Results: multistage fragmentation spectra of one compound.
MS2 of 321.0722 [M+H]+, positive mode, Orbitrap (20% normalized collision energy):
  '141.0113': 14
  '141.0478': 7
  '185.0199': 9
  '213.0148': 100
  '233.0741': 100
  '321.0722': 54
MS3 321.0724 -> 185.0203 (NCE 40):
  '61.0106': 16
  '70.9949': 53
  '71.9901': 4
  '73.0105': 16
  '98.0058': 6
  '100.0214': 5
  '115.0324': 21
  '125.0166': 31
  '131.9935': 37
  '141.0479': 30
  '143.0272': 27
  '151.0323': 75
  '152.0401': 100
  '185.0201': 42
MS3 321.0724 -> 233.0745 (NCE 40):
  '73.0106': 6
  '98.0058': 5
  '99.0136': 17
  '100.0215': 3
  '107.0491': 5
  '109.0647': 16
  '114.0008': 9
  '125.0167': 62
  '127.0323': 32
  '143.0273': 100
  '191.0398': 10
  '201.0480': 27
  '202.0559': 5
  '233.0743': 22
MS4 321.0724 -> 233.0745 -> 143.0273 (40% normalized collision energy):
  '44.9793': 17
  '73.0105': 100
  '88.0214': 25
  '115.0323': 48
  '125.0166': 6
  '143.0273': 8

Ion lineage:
C15H17N2O2S2+ -(C8H8O2)-> C7H9N2S2+
C15H17N2O2S2+ -(C3H4OS)-> C12H13N2OS+ -(C7H6)-> C5H7N2OS+
From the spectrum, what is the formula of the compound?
C15H16N2O2S2
Identify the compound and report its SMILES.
COc1ccccc1C1SC(C)C(=O)N1c1ncc(C)s1
